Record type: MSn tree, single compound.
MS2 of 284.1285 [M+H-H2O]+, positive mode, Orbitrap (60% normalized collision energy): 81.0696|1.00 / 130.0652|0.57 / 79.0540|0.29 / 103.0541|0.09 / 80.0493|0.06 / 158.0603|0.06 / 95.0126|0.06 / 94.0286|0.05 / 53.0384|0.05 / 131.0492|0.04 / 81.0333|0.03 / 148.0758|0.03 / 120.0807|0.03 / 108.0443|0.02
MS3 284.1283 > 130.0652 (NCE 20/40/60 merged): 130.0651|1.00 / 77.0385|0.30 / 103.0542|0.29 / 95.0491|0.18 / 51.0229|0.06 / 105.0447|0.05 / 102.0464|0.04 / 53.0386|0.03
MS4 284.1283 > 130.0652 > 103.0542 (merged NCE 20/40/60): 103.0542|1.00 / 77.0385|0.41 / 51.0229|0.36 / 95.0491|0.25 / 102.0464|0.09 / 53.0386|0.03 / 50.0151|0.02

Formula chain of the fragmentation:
C17H18NO3+ -(C8H10O3)-> C9H8N+ -(CHN)-> C8H7+
{"formula": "C17H19NO4", "smiles": "O=C(NCC(O)c1ccc(-c2ccco2)o1)C1CC=CCC1"}
